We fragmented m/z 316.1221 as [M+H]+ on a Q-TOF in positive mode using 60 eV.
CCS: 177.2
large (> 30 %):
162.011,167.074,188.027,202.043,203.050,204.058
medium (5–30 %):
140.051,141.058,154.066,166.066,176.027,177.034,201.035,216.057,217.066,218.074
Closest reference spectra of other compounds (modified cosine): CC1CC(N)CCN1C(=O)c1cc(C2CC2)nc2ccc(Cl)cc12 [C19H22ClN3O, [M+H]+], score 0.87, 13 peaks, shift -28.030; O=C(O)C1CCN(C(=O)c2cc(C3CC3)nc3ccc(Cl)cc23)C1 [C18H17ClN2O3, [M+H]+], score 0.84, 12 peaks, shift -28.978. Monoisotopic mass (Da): 315.1138. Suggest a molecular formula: C17H18ClN3O. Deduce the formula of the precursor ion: C17H19ClN3O+. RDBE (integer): 10. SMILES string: NC1CCN(C(=O)c2cc(C3CC3)nc3ccc(Cl)cc23)C1.
